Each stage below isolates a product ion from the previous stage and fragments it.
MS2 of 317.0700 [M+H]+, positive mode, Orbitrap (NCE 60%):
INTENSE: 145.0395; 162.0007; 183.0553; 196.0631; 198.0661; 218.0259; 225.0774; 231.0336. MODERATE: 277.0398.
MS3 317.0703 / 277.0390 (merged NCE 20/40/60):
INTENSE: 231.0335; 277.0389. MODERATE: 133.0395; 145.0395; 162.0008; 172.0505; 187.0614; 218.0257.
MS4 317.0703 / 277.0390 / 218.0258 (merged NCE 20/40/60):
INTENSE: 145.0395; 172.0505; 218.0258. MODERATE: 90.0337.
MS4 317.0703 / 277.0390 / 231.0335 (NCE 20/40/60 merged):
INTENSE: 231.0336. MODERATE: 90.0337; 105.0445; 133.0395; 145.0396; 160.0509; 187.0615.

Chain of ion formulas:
C14H13N4O3S+, minus C3H4 gives C11H9N4O3S+, minus C2H3O2 gives C9H6N4OS+
C14H13N4O3S+, minus C3H4 gives C11H9N4O3S+, minus CH2O2 gives C10H7N4OS+
1. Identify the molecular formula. C14H12N4O3S
2. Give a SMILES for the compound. S(CC(=O)O)c1nnc2n(CC=C)c(=O)c3ccccc3n12
3. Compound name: [(4-allyl-5-oxo-4,5-dihydro[1,2,4]triazolo[4,3-a]quinazolin-1-yl)thio]acetic acid
